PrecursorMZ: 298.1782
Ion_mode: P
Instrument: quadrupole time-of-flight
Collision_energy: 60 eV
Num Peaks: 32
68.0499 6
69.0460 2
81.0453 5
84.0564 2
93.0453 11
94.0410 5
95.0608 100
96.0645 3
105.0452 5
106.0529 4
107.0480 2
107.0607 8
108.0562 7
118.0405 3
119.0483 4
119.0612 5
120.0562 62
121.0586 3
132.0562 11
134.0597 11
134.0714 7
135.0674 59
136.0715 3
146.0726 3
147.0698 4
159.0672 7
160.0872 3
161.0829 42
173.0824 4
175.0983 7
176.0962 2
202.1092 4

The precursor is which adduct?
[M+H]+
If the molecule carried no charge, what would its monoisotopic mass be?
297.1702
Neutral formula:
C15H19N7
Tentative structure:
Cc1n[nH]cc1CN1CCC(Nc2ccc3nccn3n2)C1
